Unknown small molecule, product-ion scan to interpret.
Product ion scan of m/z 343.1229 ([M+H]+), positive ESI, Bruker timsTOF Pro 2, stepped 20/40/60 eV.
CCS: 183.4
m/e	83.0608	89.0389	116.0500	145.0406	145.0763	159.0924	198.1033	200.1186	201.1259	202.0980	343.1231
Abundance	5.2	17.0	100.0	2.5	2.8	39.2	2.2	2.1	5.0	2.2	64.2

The [M+H]+ assignment implies a neutral mass of 343.1229 - 1.0073 = 342.1156 Da.
Mass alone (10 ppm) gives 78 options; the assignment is C17H18N4O2S, error +1.7 ppm, RDBE 11.
How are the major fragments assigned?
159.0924 C10H11N2+, loss of C7H8N2O2S
116.0500 C8H6N+, loss of C9H13N3O2S
89.0389 C7H5+, loss of C10H14N4O2S
83.0608 C4H7N2+, loss of C13H12N2O2S
Substructure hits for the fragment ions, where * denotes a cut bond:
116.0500 *Cc1ccc(C#N)cc1
89.0389 *Cc1ccc(*)cc1
83.0608 *N1CCN(*)CC1
These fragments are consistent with 4-{[4-(pyridine-3-sulfonyl)piperazin-1-yl]methyl}benzonitrile, C17H18N4O2S (N#Cc1ccc(CN2CCN(S(=O)(=O)c3cccnc3)CC2)cc1).
